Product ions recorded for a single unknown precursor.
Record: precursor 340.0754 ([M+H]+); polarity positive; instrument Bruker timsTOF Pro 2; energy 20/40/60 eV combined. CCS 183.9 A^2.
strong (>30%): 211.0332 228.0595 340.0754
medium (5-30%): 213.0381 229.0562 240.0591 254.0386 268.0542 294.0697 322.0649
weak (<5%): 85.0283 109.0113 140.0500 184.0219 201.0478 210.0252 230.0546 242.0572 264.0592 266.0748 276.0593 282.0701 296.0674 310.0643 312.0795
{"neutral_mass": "339.0678", "precursor_ion": "C17H14N3O3S+", "neutral_losses": "H2O (water) to 322.0649; CH2O2 (formic acid (or H2O + CO)) to 294.0697", "formula": "C17H13N3O3S", "smiles": "O=C1CC(C(=O)Nc2ccc(-c3nc4ccccc4s3)cn2)CO1"}
